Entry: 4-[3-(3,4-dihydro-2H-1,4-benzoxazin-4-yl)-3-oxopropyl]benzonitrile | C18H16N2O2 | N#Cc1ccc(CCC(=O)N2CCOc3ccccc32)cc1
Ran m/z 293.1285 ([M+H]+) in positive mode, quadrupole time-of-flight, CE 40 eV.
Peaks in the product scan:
77.0385,4.8 [C6H5+]  91.0543,5.6 [C7H7+]  92.0493,7.9 [C6H6N+]  103.0546,30.2 [C8H7+]  106.0654,60.4 [C7H8N+]  116.0498,12.3 [C8H6N+]  130.0656,89.1 [C9H8N+]  136.0763,100.0 [C8H10NO+]
Ion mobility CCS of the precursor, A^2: 170.4
